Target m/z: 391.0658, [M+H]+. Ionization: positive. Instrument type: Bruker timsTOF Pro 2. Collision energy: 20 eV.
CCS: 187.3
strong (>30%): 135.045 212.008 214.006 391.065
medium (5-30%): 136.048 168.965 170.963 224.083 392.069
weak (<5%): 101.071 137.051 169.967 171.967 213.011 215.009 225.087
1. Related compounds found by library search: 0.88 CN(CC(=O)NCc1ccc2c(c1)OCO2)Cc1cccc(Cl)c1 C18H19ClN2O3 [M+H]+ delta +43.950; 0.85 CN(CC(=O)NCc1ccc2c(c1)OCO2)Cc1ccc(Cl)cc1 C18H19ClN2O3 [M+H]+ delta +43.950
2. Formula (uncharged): C18H19BrN2O3
3. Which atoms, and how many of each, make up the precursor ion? C18H20BrN2O3+
4. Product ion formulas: 212.008 C9H11BrN+; 168.965 C7H6Br+; 135.045 C8H7O2+
5. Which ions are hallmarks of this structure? 135.045 = methylenedioxybenzyl or methoxybenzoyl
6. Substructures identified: amide; tertiary amine; benzene ring; aryl bromide
7. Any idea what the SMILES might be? CN(CC(=O)NCc1ccc2c(c1)OCO2)Cc1ccc(Br)cc1
8. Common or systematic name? N-[(1,3-dioxaindan-5-yl)methyl]-2-{[(4-bromophenyl)methyl](methyl)amino}acetamide
